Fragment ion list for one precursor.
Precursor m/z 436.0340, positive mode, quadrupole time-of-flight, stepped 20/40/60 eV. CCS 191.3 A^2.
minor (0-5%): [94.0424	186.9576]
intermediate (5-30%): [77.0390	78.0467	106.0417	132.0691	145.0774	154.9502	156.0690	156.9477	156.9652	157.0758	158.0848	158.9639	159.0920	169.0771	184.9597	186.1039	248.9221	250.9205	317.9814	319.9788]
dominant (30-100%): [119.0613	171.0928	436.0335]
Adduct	[M+H]+
Formula	C18H18BrN3O3S
Smiles	COc1ccc(Br)cc1S(=O)(=O)N1CCCC1c1nc2ccccc2[nH]1
